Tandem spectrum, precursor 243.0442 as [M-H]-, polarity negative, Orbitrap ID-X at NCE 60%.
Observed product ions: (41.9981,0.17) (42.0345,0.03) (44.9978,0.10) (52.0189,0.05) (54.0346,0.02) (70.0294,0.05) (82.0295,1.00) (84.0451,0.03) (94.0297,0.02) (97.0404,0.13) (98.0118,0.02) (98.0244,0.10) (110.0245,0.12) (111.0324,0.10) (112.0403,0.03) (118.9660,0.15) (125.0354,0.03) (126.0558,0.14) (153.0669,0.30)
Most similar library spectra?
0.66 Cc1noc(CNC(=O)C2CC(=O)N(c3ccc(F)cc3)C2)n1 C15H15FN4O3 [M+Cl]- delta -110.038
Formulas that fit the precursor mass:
C9H12N2O4S (-1.2 ppm), C7H6F2N6O2 (-2.3 ppm), C17H8O2 (-3.9 ppm); 14 CHNOPSFCl formulas within 5 ppm
Assigned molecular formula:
C9H12N2O4S
From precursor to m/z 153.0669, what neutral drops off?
C2H2O2S
Marker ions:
41.9981 = cyanate
Superclass/class:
Amino acids, peptides, and analogues
Predicted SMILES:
O=C1CCC(C(=O)N2CSCC2C(=O)O)N1
Proper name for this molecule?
Pidotimod
